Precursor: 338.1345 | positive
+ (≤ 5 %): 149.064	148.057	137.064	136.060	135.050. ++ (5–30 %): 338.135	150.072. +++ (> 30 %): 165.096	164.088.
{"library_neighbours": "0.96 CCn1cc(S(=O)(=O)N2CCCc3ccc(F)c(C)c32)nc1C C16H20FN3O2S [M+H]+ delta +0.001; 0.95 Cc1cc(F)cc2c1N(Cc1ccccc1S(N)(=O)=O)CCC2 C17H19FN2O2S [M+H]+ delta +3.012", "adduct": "[M+H]+", "neutral_mass": "337.1260", "formula": "C16H20FN3O2S", "fragments": "164.088 C10H11FN+; 150.072 C9H9FN+", "smiles": "Cc1ccc(F)c2c1N(S(=O)(=O)c1cn(C(C)C)cn1)CCC2", "instrument": "Bruker timsTOF Pro 2", "collision_energy": "stepped 20/40/60 eV", "ccs": "174.0"}
